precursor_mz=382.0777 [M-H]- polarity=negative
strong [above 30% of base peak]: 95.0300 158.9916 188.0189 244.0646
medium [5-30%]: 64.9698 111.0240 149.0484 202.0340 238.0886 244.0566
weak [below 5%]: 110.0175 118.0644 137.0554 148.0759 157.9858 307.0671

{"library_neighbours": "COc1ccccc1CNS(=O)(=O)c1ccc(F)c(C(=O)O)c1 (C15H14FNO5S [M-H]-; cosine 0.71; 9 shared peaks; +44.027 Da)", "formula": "C17H18FNO6S", "precursor_ion": "C17H17FNO6S-", "fragments": "244.0646 C10H14NO4S-, 202.0340 C8H9FNO2S-, 188.0189 C7H7FNO2S-, 158.9916 C6H4FO2S-, 148.0759 C9H10NO-, 110.0175 C6H3FO-, 95.0300 C6H4F-, 64.9698 HO2S-", "smiles": "COc1ccc(CN(C)S(=O)(=O)c2ccc(F)c(C(=O)O)c2)cc1OC", "name": "5-{[(3,4-dimethoxyphenyl)methyl](methyl)sulfamoyl}-2-fluorobenzoic acid", "instrument": "Bruker timsTOF Pro 2", "collision_energy": "40 eV", "ccs": "193.1"}
